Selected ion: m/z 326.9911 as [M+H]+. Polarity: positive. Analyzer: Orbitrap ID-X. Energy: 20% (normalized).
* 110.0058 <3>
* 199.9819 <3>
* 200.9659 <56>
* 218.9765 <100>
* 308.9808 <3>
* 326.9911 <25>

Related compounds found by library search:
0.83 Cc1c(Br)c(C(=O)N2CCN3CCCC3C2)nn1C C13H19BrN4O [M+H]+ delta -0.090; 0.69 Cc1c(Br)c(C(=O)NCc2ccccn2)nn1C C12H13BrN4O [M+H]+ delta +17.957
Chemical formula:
C11H11BrN4OS
Structural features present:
amide; thiophene; pyrazole; aryl bromide
Propose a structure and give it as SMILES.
c1sccc1C=NNC(=O)c1nn(C)c(C)c1Br
